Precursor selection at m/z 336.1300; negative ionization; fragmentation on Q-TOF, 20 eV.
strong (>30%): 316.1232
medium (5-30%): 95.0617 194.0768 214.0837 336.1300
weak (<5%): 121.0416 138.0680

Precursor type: [M-H]-. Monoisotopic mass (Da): 337.1373. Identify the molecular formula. C15H20FN5OS. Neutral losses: FH (hydrogen fluoride) to 316.1232. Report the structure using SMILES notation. Cc1cc(CC(=O)NCC2CC(F)CN2Cc2nccs2)n[nH]1.
